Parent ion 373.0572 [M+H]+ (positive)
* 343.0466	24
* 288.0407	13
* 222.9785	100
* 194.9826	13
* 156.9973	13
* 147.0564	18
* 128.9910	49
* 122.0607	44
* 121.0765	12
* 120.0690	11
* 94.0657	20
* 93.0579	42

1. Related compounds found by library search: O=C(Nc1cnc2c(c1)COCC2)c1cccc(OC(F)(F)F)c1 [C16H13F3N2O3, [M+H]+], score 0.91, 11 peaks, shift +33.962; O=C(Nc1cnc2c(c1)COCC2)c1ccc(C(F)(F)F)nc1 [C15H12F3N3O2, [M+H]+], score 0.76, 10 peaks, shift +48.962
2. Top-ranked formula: C16H12ClF3N2O3
3. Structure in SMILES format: O=C(Nc1cnc2c(c1)COCC2)c1ccc(OC(F)(F)F)c(Cl)c1
4. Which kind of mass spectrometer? Bruker timsTOF Pro 2
5. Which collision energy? 60 eV
6. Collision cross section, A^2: 187.4
